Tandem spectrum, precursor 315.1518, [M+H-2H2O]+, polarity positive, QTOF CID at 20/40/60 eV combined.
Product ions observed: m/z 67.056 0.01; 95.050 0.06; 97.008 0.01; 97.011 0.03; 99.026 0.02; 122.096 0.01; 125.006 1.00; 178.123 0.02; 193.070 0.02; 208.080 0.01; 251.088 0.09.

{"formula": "C18H26N2O3S", "rdbe": "7", "smiles": "COC(C)(C(=O)N1CCC(NC(=O)c2ccc(C)s2)CC1)C1CC1"}
